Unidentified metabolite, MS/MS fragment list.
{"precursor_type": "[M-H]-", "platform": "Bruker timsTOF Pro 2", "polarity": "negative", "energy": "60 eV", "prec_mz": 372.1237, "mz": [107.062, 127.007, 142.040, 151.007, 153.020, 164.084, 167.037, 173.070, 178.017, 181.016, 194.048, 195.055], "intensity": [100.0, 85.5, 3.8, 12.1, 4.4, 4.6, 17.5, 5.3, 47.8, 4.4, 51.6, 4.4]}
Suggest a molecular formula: C18H20ClN5O2. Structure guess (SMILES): CC1Cc2c(C(=O)N(C)Cc3cnc4ccc(Cl)cn34)n[nH]c2C(C)O1.
